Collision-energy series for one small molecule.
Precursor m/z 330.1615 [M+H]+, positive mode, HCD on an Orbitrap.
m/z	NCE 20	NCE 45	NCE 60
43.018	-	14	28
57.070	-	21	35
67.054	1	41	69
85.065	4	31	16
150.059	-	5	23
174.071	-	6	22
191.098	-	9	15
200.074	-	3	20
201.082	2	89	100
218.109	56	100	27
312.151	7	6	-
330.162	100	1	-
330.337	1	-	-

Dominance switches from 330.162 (C18H21FN3O2+) to 201.082 (C12H10FN2+) across the collision energy range.
- Assigned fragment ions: 218.109 C12H13FN3+, 201.082 C12H10FN2+, 200.074 C12H9FN2+, 85.065 C5H9O+, 67.054 C5H7+, 57.070 C4H9+, 43.018 C2H3O+
- Best-fit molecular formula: C18H20FN3O2
- Output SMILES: O=C(Nc1nn(-c2ccc(F)cc2)c2c1CCC2)C1CCOCC1
